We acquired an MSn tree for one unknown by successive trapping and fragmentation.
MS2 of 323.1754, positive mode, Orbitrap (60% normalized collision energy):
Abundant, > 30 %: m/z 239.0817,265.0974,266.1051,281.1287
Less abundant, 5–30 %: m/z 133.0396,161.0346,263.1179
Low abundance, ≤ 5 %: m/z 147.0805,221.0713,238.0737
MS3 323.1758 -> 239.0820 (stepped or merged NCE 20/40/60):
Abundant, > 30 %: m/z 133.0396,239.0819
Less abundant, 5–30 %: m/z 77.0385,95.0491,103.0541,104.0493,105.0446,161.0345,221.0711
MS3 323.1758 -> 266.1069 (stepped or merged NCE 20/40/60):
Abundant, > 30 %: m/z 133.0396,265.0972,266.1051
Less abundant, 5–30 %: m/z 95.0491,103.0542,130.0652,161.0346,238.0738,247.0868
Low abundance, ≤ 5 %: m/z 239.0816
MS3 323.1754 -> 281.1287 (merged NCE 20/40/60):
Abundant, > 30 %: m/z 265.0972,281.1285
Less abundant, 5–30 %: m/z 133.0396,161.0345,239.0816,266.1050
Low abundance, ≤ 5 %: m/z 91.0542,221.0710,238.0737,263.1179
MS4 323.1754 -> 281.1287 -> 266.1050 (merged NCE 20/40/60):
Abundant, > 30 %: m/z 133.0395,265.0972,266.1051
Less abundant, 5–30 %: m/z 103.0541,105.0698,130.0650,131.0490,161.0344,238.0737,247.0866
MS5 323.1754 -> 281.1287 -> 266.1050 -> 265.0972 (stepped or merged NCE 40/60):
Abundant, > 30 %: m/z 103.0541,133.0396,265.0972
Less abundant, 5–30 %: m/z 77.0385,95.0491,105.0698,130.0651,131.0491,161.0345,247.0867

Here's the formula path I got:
C20H23N2O2+ -(C6H12)-> C14H11N2O2+
C20H23N2O2+ -(C4H9)-> C16H14N2O2+
C20H23N2O2+ -(C3H6)-> C17H17N2O2+ -(CH3)-> C16H14N2O2+ -(H)-> C16H13N2O2+
1. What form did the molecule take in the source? [M+H]+
2. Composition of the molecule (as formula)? C20H22N2O2
3. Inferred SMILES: c1cc(-c2nc(=O)n(C(C)C)c3ccc(O)cc23)ccc1C(C)C
